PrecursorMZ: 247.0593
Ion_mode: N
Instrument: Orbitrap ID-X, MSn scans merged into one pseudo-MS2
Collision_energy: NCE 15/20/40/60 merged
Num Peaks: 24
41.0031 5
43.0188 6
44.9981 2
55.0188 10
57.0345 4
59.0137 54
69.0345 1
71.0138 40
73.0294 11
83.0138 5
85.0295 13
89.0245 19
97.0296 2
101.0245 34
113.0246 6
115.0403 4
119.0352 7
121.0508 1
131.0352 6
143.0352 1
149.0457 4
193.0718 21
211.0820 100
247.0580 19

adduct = [M+Cl]-
neutral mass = 212.0896
candidate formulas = C7H16O7 (+1.4 ppm), C8H15ClF2N2 (+3.4 ppm), C6H14F2N4S (-3.9 ppm), C8H12N4O3 (-4.9 ppm)
formula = C7H16O7
precursor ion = C7H16ClO7-
class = Organic oxygen compounds > Organooxygen compounds
np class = Carbohydrates > Saccharides
smiles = OCC(O)C(O)C(O)C(O)C(O)CO
name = Perseitol
